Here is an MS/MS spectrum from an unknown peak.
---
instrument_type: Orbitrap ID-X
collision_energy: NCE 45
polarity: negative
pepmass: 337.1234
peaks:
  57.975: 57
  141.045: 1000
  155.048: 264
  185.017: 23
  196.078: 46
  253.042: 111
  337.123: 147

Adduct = [M-H]-
Neutral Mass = 338.1314
Precursor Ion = C17H17N6S-
Formula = C17H18N6S
Rdbe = 12
Groups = tertiary amine, benzene ring, indole, piperidine
Smiles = c1(-c2cc3ccccc3[nH]2)nn2c(CN3CCCCC3)nnc2s1
